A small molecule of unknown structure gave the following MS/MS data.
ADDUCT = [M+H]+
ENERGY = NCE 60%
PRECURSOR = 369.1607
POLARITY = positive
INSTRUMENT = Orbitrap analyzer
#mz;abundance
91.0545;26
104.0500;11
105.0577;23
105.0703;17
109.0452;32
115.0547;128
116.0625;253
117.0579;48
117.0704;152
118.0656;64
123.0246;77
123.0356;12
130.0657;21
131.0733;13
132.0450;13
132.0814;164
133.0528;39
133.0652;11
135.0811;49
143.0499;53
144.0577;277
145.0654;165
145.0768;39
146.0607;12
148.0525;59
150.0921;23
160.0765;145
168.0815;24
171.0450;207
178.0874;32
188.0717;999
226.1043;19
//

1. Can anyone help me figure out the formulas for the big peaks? 123.0246 C7H4FO+; 118.0656 C8H8N+; 117.0704 C9H9+; 116.0625 C9H8+; 115.0547 C9H7+
2. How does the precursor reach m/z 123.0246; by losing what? C14H18N2O2
3. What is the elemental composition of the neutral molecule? C21H21FN2O3
4. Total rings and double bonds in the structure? 12
5. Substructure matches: amide; lactam; benzene ring; morpholine; aryl fluoride
6. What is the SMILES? O=C1CCCc2cc(C(=O)N3CCOC(c4ccc(F)cc4)C3)ccc2N1
